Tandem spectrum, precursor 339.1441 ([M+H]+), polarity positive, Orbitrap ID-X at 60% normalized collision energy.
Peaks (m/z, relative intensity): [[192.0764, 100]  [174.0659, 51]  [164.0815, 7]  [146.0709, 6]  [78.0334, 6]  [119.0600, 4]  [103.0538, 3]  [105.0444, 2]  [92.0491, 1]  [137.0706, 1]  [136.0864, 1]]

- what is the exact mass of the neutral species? 338.1379
- Give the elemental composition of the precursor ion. C18H19N4O3+
- Neutral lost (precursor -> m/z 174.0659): C9H11NO2
- So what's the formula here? C18H18N4O3
- Substructure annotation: carboxylic acid, amide, benzene ring, pyrazole, pyrimidine
- Give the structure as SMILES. Cc1cc(C)n2ncc(C(=O)NCC(C(=O)O)c3ccccc3)c2n1
